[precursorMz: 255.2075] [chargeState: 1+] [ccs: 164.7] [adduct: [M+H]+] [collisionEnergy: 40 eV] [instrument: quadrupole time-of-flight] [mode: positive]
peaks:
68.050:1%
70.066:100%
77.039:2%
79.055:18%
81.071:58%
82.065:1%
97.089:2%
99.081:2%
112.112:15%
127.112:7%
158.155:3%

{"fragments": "81.071 C6H9+, 79.055 C6H7+, 70.066 C4H8N+", "diagnostic_ions": "70.066 = pyrrolinium (proline/pyrrolidine immonium)", "formula": "C14H26N2O2", "rdbe": "3", "smiles": "CCOC1CC(N(C)C(=O)C2CCCN2)C1(C)C"}
